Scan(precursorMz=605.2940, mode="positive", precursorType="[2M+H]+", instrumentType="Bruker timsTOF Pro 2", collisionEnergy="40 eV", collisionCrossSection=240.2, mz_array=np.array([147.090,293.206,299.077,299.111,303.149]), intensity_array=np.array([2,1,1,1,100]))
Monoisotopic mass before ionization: 302.1419. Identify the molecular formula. C20H18N2O. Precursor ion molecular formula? C40H37N4O2+. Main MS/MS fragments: 303.149 C20H19N2O+. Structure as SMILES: O=C(c1ccc2ccccc2c1)N1CCCC1c1cccnc1.
